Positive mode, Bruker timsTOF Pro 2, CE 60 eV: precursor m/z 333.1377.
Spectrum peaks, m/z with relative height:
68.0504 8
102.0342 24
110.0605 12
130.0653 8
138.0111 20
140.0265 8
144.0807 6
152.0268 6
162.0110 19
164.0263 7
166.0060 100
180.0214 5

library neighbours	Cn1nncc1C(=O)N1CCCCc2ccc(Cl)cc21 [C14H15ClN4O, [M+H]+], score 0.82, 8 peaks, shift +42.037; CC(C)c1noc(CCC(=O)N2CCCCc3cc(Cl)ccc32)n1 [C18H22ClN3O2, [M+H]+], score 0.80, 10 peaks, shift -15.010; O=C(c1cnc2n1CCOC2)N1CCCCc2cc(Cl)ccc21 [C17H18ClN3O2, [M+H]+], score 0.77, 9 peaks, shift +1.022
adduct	[M+H]+
neutral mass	332.1292
candidate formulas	C18H21ClN2O2 (+3.8 ppm), C13H27ClFO4P (-4.6 ppm), C23H21Cl (-8.3 ppm); 64 CHNOPSFCl formulas within 10 ppm
formula	C18H21ClN2O2
fragments	166.0060 C8H5ClNO+, 162.0110 C9H5ClN+, 140.0265 C7H7ClN+, 138.0111 C7H5ClN+, 130.0653 C9H8N+, 110.0605 C6H8NO+, 102.0342 C7H4N+, 68.0504 C4H6N+
name	1-(7-chloro-2,3,4,5-tetrahydro-1H-1-benzazepin-1-yl)-3-(3,5-dimethyl-1,2-oxazol-4-yl)propan-1-one
smiles	c1(Cl)ccc2c(c1)CCCCN2C(=O)CCc1c(C)noc1C
